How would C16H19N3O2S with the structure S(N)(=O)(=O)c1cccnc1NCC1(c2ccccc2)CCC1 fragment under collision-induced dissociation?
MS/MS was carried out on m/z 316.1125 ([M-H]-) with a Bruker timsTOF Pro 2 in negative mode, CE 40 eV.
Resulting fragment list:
316.112 -- 16 "C16H18N3O2S-" | 288.081 -- 89 "C14H14N3O2S-" | 207.080 -- 4 | 182.003 -- 100 | 169.008 -- 5 "C6H5N2O2S-" | 157.008 -- 78 "C5H5N2O2S-" | 150.014 -- 4 "C6H4N3S-" | 124.995 -- 5 "C5H3NOS-" | 118.041 -- 17 | 93.046 -- 23 "C5H5N2-" | 79.981 -- 9 "H2NO2S-" | 77.966 -- 4 "NO2S-"
